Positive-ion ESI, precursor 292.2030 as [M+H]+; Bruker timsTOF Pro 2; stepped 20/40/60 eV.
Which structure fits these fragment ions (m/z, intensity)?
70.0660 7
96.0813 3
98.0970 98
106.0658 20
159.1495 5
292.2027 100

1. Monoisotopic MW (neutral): 291.1947
2. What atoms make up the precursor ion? C16H26N3O2+
3. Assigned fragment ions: 159.1495 C8H19N2O+; 106.0658 C7H8N+; 98.0970 C6H12N+; 96.0813 C6H10N+; 70.0660 C4H8N+
4. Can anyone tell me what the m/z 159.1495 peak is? C8H19N2O+
5. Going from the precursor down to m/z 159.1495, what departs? C8H7NO
6. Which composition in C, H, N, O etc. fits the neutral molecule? C16H25N3O2
7. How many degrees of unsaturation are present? 6
8. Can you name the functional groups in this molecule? amide, alcohol, tertiary amine, pyridine, piperidine
9. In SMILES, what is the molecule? CN1CCC(N(CCO)C(=O)CCc2ccncc2)CC1
10. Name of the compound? N-(2-hydroxyethyl)-N-(1-methylpiperidin-4-yl)-3-(pyridin-4-yl)propanamide
